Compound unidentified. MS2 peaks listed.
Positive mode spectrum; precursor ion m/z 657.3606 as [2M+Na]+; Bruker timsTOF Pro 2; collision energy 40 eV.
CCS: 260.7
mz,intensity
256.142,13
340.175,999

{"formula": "C16H23N5O2", "groups": "amide, pyrazole", "name": "3-cyclohexyl-N-[2-(5-methyl-1,2,4-oxadiazol-3-yl)propan-2-yl]-1H-pyrazole-5-carboxamide", "smiles": "Cc1nc(C(C)(C)NC(=O)c2cc(C3CCCCC3)[nH]n2)no1"}
